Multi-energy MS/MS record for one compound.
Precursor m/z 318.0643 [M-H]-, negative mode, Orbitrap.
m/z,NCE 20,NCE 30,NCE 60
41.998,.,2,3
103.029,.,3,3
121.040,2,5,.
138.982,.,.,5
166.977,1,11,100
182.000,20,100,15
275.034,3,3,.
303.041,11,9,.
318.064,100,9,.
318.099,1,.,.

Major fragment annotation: 303.041 C14H10ClN3O3-; 182.000 C8H5ClNO2-
Composition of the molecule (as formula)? C15H14ClN3O3
Structural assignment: COc1cc(Cl)c(C=NNC(=O)c2ccncc2)cc1OC
